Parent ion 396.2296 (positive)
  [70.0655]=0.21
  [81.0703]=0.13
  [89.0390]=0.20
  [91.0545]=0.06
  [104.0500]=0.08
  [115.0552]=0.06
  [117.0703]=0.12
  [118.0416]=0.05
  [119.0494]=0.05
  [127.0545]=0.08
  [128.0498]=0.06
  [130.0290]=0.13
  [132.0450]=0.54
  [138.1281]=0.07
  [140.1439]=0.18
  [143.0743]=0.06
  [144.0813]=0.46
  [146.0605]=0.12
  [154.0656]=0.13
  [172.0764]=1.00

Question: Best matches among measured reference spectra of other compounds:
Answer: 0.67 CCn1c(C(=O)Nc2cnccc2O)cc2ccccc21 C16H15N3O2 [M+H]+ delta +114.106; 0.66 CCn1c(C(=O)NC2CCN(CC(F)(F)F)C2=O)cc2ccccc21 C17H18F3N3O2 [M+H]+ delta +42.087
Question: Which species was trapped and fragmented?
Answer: [M+H]+
Question: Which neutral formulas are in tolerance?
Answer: C16H35ClN5O2P (+1.6 ppm), C23H29N3O3 (+3.6 ppm), C17H31F6NO2 (-9.0 ppm), C17H34ClN3O5 (+9.2 ppm); 54 CHNOPSFCl formulas within 10 ppm
Question: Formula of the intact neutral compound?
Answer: C23H29N3O3
Question: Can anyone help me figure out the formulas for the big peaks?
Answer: 172.0764 C11H10NO+; 154.0656 C11H8N+; 144.0813 C10H10N+; 140.1439 C9H18N+; 132.0450 C8H6NO+; 89.0390 C7H5+; 81.0703 C6H9+; 70.0655 C4H8N+
Question: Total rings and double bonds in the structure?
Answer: 11
Question: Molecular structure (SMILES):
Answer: C1CC1N1C(=O)c2ccccc2C1C(=O)NCC(=O)N1CCC(C)C2(CCC2)C1
Question: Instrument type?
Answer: Bruker timsTOF Pro 2
Question: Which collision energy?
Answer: 60 eV
Question: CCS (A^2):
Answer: 198.5
